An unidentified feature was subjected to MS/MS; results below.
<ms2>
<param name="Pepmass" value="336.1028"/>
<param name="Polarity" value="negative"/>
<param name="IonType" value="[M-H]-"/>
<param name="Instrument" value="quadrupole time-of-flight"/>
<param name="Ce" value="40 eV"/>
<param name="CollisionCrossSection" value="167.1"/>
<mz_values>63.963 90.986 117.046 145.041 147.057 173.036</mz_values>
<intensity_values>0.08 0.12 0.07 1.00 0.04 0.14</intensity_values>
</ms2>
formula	C15H19N3O4S
smiles	CC1CCN(C(=O)Cn2c(=O)[nH]c3ccccc32)CCS1(=O)=O
